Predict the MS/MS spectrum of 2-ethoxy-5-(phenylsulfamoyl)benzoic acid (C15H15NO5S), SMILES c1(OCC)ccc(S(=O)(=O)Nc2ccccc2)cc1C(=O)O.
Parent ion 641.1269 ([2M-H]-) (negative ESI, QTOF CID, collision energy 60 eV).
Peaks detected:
139.994; 100
232.043; 37
248.039; 31
168.996; 12
155.006; 10
92.050; 8
155.988; 7
CCS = 233.1
